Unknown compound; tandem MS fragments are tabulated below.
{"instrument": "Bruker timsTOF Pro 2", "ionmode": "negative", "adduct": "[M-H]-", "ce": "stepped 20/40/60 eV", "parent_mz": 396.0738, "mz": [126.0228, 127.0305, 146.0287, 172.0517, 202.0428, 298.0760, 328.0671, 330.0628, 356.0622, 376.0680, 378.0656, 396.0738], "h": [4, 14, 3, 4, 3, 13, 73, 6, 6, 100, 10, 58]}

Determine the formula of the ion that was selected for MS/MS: C18H14ClF3N3O2-. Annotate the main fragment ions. 376.0680 C18H13ClF2N3O2-; 356.0622 C18H12ClFN3O2-; 172.0517 C9H6N3O-; 127.0305 C8H3N2-. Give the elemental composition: C18H15ClF3N3O2. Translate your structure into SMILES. CN(Cc1ccccc1Cl)C(=O)c1ccc2c(c1)[nH]c(=O)n2CC(F)(F)F.
